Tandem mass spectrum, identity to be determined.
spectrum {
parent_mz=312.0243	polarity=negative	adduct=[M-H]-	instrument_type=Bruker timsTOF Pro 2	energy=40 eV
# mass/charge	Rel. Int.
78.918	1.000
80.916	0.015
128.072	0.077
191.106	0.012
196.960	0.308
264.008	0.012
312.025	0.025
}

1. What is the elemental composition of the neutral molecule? C13H16BrNO3
2. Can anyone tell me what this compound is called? 2-[2-(4-bromophenyl)morpholin-4-yl]propanoic acid
3. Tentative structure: CC(C(=O)O)N1CCOC(c2ccc(Br)cc2)C1
